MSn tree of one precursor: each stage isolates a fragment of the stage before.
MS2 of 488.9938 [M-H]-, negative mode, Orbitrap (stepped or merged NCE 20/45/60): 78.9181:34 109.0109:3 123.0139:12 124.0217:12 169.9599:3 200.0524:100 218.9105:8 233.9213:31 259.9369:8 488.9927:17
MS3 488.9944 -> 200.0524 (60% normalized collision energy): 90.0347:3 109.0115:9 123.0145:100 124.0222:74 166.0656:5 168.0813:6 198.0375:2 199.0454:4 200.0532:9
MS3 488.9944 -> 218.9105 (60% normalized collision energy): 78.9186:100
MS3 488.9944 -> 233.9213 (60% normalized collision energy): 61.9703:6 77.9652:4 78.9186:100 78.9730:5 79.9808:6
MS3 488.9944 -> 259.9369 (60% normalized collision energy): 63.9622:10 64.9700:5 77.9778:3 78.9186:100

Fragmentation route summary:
C21H18BrN2O3S2- -(C9H8BrNO3S)-> C12H10NS-
C21H18BrN2O3S2- -(C15H14N2OS)-> C6H4BrO2S-
formula	C21H19BrN2O3S2
smiles	CC(NS(=O)(=O)c1ccc(Br)cc1)C(=O)Nc1ccccc1Sc1ccccc1
